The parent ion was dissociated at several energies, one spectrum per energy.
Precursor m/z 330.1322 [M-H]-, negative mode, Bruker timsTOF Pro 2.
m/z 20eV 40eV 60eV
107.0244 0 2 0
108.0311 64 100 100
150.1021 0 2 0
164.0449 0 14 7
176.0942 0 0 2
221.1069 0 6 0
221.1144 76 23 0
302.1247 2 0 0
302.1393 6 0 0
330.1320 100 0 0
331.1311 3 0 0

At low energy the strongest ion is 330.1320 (C14H16N7O3-), but at high energy 108.0311 (C3H2N5-) outgrows it.
Q: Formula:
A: C14H17N7O3
Q: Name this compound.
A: 5-methyl-N-{3-methyl-1-[3-(4H-1,2,4-triazol-3-yl)-1,2,4-oxadiazol-5-yl]butyl}-1,3-oxazole-4-carboxamide
Q: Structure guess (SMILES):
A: c1(-c2noc(C(CC(C)C)NC(=O)c3ncoc3C)n2)nnc[nH]1
